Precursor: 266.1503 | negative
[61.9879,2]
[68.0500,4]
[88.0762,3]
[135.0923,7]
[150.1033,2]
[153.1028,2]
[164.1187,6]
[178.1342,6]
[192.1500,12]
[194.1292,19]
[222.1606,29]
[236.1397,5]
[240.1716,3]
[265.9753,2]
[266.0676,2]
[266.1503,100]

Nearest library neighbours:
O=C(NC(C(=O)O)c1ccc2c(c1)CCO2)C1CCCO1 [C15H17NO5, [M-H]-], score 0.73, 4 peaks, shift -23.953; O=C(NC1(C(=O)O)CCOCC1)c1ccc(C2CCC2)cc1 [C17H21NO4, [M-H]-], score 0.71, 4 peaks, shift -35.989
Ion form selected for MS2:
[M-H]-
What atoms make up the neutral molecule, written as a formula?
C13H21N3O3
Product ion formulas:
236.1397 C12H18N3O2-, 222.1606 C12H20N3O-, 194.1292 C10H16N3O-, 192.1500 C11H18N3-, 178.1342 C10H16N3-, 164.1187 C9H14N3-, 135.0923 C8H11N2-, 68.0500 C4H6N-
Structure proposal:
CCN(CCO)c1cc(C(C)(C)C)nc(C(=O)O)n1
MS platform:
Orbitrap ID-X
Energy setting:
NCE 20/30/60 merged
